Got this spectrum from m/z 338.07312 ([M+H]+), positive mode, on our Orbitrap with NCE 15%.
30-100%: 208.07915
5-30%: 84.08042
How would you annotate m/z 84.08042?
C5H10N+
Diagnostic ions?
84.08042 = tetrahydropyridinium (piperidine type)
Composition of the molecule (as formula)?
C15H16ClN3O2S
Which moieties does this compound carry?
amide; piperidine; thiophene; pyrimidine; aryl chloride
Tentative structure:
O=C(Cc1cccs1)N1CCCC(Oc2ncc(Cl)cn2)C1
